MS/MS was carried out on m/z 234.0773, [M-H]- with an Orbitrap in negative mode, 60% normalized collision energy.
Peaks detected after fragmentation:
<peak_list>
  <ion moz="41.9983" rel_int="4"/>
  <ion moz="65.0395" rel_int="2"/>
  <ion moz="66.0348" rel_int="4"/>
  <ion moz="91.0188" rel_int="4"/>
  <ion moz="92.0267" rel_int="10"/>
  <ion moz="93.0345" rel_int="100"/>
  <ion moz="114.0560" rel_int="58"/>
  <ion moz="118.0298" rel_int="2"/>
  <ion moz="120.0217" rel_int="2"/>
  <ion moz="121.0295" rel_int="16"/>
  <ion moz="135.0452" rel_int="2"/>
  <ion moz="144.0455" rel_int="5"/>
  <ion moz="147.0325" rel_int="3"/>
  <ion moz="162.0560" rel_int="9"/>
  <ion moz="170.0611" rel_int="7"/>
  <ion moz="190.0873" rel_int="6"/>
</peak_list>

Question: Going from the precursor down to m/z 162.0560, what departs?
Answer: C3H4O2
Question: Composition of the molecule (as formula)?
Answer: C12H13NO4
Question: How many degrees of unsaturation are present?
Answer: 7
Question: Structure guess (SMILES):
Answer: O=C(O)C1CCCN1C(=O)c1ccccc1O
Question: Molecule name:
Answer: 1-(2-hydroxybenzoyl)pyrrolidine-2-carboxylic acid
